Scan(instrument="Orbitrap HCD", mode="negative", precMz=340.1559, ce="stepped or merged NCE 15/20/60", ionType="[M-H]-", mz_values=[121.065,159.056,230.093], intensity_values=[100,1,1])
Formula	C20H23NO4
Fragments	121.065 C8H9O-
Smiles	COC(=O)c1cccc(NC(=O)CCCOc2ccc(C)cc2C)c1
